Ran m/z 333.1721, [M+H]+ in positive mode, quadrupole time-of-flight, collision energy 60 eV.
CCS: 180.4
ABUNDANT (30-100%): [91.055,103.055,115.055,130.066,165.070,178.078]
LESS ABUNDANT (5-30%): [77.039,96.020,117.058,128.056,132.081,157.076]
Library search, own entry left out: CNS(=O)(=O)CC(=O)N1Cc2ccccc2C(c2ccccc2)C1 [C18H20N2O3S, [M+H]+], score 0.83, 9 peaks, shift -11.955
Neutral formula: C20H20N4O
Main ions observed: 178.078 C14H10+; 165.070 C13H9+; 130.066 C9H8N+; 115.055 C9H7+; 91.055 C7H7+
In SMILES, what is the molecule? CCn1nncc1C(=O)N1CCc2ccccc2C1c1ccccc1
